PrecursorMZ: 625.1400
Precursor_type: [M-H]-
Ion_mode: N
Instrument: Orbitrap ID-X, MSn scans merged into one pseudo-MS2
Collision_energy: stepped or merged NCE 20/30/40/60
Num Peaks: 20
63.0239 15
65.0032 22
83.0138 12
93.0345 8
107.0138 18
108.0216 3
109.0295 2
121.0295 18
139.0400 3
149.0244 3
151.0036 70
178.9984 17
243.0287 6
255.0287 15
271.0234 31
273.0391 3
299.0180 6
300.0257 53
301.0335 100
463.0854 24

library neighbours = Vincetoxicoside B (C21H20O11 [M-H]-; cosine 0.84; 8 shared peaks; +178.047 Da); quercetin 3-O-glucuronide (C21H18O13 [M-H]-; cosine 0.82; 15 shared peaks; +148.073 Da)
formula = C27H30O17
fragments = 463.0854 C21H19O12-; 300.0257 C15H8O7-; 271.0234 C14H7O6-; 255.0287 C14H7O5-; 151.0036 C7H3O4-; 121.0295 C7H5O2-; 107.0138 C6H3O2-; 65.0032 C4HO-
class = Flavonoids / Flavonoid glycosides
np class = Shikimates and Phenylpropanoids / Flavonoids
smiles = c1(-c2ccc(OC3OC(CO)C(O)C(O)C3O)c(O)c2)oc2cc(O)cc(O)c2c(=O)c1OC1OC(CO)C(O)C(O)C1O
name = Quercetin 3,4'-diglucoside
reported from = Crocus antalyensis, Allium cepa, Allium victorialis, among others
